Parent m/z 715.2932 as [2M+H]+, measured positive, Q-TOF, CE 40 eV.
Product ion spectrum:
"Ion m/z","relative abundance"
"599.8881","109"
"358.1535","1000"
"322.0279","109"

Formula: C17H19N5O4
